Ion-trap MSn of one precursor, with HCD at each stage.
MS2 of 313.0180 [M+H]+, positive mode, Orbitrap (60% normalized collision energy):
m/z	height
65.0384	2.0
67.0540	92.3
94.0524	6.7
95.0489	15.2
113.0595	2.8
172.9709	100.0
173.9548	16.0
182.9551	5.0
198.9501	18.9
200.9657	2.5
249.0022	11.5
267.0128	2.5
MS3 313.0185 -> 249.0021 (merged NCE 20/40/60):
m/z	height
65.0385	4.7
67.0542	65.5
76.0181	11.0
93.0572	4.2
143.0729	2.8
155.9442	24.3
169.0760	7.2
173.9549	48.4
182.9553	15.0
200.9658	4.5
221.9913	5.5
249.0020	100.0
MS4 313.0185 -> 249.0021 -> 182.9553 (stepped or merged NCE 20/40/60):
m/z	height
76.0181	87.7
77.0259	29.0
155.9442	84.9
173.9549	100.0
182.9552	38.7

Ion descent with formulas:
C12H14BrN2O3+ -(CH4O3)-> C11H10BrN2+ -(C5H6)-> C6H4BrN2+
1. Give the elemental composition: C12H13BrN2O3
2. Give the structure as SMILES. c1cc(NC(=O)C2CCC(C(=O)O)C2)ncc1Br
